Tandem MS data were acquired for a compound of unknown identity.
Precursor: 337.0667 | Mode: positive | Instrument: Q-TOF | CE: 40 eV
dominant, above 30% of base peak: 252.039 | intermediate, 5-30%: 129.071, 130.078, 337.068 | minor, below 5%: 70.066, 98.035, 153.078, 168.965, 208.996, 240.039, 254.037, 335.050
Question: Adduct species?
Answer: [M+H]+
Question: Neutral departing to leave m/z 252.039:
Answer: C2H3N3O
Question: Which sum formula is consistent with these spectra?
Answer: C14H17BrN4O
Question: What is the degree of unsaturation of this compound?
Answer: 8
Question: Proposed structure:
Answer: O=c1nc(CN2CCC(c3ccccc3Br)CC2)[nH][nH]1
